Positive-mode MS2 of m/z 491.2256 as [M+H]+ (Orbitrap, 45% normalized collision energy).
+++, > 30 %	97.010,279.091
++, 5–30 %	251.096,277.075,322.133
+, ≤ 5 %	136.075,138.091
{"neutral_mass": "490.2185", "formula": "C23H34N6O2S2", "fragments": "322.133 C14H20N5O2S+, 279.091 C12H15N4O2S+, 97.010 C5H5S+", "smiles": "CCCCN(CCNC(=O)C1CCCN(c2nnc(N3CCCC3=O)s2)C1)Cc1cccs1"}
